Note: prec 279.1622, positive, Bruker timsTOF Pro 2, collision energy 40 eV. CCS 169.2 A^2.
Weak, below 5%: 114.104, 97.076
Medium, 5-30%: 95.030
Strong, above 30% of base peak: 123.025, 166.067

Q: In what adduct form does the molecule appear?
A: [M+H]+
Q: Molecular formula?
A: C14H19FN4O
Q: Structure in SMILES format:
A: C=C(C)CNC(N)=NCCNC(=O)c1ccc(F)cc1
